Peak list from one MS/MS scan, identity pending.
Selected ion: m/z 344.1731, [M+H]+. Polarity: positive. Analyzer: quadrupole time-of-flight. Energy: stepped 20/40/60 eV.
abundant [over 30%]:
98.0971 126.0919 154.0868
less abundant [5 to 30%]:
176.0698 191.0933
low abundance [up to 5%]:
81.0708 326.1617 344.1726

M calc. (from [M+H]+): 344.1731 - 1.0073 = 343.1658 Da
Only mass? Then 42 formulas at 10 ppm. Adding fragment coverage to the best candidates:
C14H22FN5O4 +0.7 ppm, 100%
C15H26N3O4P -0.8 ppm, 100%
C17H21N5O3 +4.0 ppm, 100%
C14H25N5O3S -5.8 ppm, 100%
Fragment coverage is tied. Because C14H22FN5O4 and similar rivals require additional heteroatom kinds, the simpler C17H21N5O3 is chosen (+4.0 ppm; RDBE 10).
Interpreting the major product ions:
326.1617 C17H20N5O2+, loss of water (H2O)
191.0933 C9H11N4O+, loss of C8H11NO2
154.0868 C8H12NO2+, loss of C9H10N4O
126.0919 C7H12NO+, loss of C10H10N4O2
98.0971 C6H12N+, loss of C11H10N4O3
Structure: COc1ccccc1-c1nnc(NC(=O)CN2CCCCCC2=O)[nH]1 (C17H21N5O3).
